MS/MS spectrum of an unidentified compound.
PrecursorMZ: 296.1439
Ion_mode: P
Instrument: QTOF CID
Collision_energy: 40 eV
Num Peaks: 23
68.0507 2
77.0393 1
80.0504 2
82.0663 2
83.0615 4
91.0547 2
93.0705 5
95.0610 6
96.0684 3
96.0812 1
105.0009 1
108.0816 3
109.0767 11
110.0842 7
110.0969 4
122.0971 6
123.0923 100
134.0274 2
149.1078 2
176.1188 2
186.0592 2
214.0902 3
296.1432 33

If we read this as [M+H]+, the neutral should be 296.1439 - 1.0073 = 295.1366 Da.
Accurate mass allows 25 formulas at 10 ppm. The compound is C14H21N3O2S (+4.0 ppm, 6 rings plus double bonds).
Annotated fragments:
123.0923 C7H11N2+, loss of C7H11NO2S
110.0842 C6H10N2+, loss of C8H12NO2S
109.0767 C6H9N2+, loss of C8H13NO2S
95.0610 C5H7N2+, loss of C9H15NO2S
93.0705 C7H9+, loss of C7H13N3O2S
So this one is 8-(cyclopropanesulfonyl)-3-(1-methyl-1H-pyrazol-5-yl)-8-azabicyclo[3.2.1]octane, C14H21N3O2S, with SMILES Cn1nccc1C1CC2CCC(C1)N2S(=O)(=O)C1CC1.
